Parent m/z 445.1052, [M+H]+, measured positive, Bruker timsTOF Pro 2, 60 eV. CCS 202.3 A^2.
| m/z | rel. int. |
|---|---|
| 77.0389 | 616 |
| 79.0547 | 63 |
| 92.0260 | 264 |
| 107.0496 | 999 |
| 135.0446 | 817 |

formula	C19H19F3N2O5S
smiles	COc1cccc(C(=O)N2CCN(S(=O)(=O)c3ccc(OC(F)(F)F)cc3)CC2)c1
name	1-(3-methoxybenzoyl)-4-[4-(trifluoromethoxy)benzenesulfonyl]piperazine
